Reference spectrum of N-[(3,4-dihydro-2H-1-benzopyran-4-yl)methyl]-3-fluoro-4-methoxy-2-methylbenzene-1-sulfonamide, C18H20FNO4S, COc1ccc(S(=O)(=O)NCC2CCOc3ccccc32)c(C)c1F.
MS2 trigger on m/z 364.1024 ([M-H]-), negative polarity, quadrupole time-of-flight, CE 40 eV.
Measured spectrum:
{"mz": [93.034, 131.051, 133.067, 139.043, 140.029, 187.993, 203.005, 203.018, 218.029],
 "h": [3, 17, 49, 60, 3, 15, 48, 100, 37]}
Collision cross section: 194.2
